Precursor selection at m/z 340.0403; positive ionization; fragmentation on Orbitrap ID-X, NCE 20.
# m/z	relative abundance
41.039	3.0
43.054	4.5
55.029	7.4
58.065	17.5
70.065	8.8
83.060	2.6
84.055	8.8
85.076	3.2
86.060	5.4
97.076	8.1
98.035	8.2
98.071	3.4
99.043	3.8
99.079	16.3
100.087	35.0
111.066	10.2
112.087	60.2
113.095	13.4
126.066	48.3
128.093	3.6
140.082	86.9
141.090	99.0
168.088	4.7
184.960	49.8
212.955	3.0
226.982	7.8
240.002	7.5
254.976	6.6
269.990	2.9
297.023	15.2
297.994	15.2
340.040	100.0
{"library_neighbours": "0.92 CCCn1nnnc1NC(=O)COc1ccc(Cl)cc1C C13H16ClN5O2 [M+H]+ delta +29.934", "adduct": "[M+H]+", "formula": "C12H14BrN5O2", "neutral_losses": "C3H6 (propene) to 297.994", "rdbe": "8", "smiles": "CCCn1nnnc1NC(=O)COc1ccc(Br)cc1", "name": "2-(4-bromophenoxy)-N-(1-propyl-1H-tetraazol-5-yl)acetamide"}
